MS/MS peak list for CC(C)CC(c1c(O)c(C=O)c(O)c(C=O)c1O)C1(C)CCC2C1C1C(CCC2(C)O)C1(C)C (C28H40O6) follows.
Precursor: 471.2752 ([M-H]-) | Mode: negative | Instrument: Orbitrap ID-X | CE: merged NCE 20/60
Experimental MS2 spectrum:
Low abundance, up to 5%: [165.019, 193.014]
Less abundant, 5 to 30%: [205.014, 471.274]
Abundant, over 30%: [207.029]
